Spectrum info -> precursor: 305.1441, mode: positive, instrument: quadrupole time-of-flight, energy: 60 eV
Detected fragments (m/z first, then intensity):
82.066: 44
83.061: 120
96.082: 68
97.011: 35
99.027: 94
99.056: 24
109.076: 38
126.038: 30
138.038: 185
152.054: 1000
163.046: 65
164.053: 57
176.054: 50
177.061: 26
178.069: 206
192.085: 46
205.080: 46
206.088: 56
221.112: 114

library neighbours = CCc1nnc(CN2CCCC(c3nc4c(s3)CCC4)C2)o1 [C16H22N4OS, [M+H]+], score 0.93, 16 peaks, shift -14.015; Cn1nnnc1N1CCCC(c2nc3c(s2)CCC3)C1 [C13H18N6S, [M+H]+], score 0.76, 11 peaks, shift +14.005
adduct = [M+H]+
neutral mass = 304.1358
formula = C15H20N4OS
fragments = 178.069 C10H12NS+, 152.054 C8H10NS+, 138.038 C7H8NS+
groups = tertiary amine, piperidine, thiazole
smiles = s1c(C2CCCN(Cc3nonc3C)C2)nc2c1CCC2
name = 3-{4H,5H,6H-cyclopenta[d][1,3]thiazol-2-yl}-1-[(4-methyl-1,2,5-oxadiazol-3-yl)methyl]piperidine
